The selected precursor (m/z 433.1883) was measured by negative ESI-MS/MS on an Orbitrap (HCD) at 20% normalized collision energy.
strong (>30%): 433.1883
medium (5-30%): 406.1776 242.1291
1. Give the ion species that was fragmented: [M-H]-
2. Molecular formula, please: C24H26N4O4
3. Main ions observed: 406.1776 C23H24N3O4-, 242.1291 C14H16N3O-
4. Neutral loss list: CHN (hydrogen cyanide) to 406.1776
5. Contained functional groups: ester, amide, methoxy, tertiary amine, benzene ring, pyrrolidine
6. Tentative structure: COC(=O)c1ccc(C(=O)NCc2nn(CCN3CCCC3)c(=O)c3ccccc23)cc1
